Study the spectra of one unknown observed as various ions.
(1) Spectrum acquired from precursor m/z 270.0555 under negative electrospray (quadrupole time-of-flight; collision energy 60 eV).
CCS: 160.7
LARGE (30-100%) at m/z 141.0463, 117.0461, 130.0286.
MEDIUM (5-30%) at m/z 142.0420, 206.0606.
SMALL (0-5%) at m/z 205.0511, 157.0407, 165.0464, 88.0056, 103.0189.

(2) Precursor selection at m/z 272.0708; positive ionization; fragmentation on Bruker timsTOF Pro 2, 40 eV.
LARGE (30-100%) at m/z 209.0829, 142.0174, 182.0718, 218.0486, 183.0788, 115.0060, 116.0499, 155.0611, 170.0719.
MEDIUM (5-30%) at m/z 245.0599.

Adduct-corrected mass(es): 271.0628 from 270.0555 as [M-H]-; 271.0635 from 272.0708 as [M+H]+.
What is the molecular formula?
C13H10ClN5
Assign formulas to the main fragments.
from the [M-H]- precursor, 141.0463 C9H5N2-
Enter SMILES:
Clc1cncnc1Nc1cnn(-c2ccccc2)c1
What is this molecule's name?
5-chloro-N-(1-phenyl-1H-pyrazol-4-yl)pyrimidin-4-amine
